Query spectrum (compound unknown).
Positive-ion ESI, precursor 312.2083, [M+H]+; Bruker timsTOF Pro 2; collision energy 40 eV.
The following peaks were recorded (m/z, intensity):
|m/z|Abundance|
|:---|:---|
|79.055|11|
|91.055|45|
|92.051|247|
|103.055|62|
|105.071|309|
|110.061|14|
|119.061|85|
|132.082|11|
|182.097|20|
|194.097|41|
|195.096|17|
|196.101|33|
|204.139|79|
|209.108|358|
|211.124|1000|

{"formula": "C19H25N3O", "smiles": "Cc1ccnc(NCc2ccccc2CN2CCCC2CO)c1"}
